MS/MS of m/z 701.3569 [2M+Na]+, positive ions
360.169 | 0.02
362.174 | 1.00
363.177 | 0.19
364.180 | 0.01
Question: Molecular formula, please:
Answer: C21H25NO3
Question: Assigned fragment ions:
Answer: 362.174 C21H25NNaO3+
Question: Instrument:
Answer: Bruker timsTOF Pro 2
Question: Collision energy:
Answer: 40 eV
Question: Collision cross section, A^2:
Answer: 261.3
